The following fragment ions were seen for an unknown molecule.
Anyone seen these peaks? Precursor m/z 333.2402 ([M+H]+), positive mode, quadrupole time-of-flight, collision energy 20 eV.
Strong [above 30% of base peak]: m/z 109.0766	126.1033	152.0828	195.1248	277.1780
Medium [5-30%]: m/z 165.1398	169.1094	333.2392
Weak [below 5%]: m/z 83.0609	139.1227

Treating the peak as [M+H]+ leaves a neutral of 333.2402 - 1.0073 = 332.2329 Da.
Searched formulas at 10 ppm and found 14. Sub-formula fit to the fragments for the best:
C17H28N6O +1.4 ppm, 100%
C15H33N4O2P -3.6 ppm, 66%
C12H28F4N6 +5.3 ppm, 49%
C16H32N2O5 +5.4 ppm, 61%
C17H33FN2OS +9.5 ppm, 60%
Taking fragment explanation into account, C17H28N6O ranks highest (+1.4 ppm; RDBE 7).
Diagnostic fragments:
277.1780 C13H21N6O+, loss of butene (C4H8)
195.1248 C9H15N4O+, loss of C8H14N2
169.1094 C7H13N4O+, loss of C10H16N2
165.1398 C10H17N2+, loss of C7H12N4O
152.0828 C7H10N3O+, loss of C10H19N3
126.1033 C6H12N3+, loss of C11H17N3O
109.0766 C6H9N2+, loss of C11H20N4O
Assigned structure CCc1cc(NC(=O)NC(C)c2cn(C(C)(C)C)nc2C)n(C)n1; molecular formula C17H28N6O.
